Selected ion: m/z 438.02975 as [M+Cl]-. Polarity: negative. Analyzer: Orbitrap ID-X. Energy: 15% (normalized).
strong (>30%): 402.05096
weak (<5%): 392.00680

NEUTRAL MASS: 403.0603
CANDIDATE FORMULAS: C13H11F6N3O5 (+0.1 ppm), C27H8F3N (-1.3 ppm), C16H16ClF6NS (+1.8 ppm); 112 CHNOPSFCl formulas within 5 ppm
FORMULA: C13H11F6N3O5
NAME: Topilutamide
SMILES: FC(F)(F)C(=O)NCC(C)(O)C(=O)Nc1ccc([N+](=O)[O-])c(C(F)(F)F)c1
